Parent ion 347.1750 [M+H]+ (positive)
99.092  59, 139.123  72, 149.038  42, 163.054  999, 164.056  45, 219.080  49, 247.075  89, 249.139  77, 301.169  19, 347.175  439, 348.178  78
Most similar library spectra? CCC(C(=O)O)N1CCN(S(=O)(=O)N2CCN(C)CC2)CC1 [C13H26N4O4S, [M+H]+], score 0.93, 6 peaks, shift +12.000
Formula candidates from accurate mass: C14H26N4O4S (+0.7 ppm), C12H28F2N4OS2 (+1.3 ppm), C12H28FN2O6P (+2.4 ppm), C9H24F2N8O2S (-9.8 ppm); 53 CHNOPSFCl formulas within 10 ppm
Formula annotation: C14H26N4O4S
Identify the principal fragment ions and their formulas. 249.139 C9H21N4O2S+; 247.075 C9H15N2O4S+; 163.054 C5H11N2O2S+; 139.123 C8H15N2+; 99.092 C5H11N2+
Going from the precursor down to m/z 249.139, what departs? C5H6O2
Degrees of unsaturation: 4
Enter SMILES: CN1CCN(S(=O)(=O)N2CCN(C(C(=O)O)C3CC3)CC2)CC1
Which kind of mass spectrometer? Bruker timsTOF Pro 2
Which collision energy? 20 eV
Collision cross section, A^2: 180.2
